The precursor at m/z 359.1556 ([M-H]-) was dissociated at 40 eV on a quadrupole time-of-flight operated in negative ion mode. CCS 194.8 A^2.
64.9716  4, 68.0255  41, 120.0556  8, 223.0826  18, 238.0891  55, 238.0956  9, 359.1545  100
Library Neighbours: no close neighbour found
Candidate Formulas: C13H28O11 (-0.8 ppm), C18H24N4O2S (+2.4 ppm), C17H26ClF5 (-4.0 ppm), C15H22F2N4O4 (+5.5 ppm), C14H28Cl2F2N4 (-8.4 ppm); 73 CHNOPSFCl formulas within 10 ppm
Formula: C18H24N4O2S
Smiles: C1CC(NS(=O)(=O)c2ccc(C3CCCCC3)cc2)c2ncnn2C1
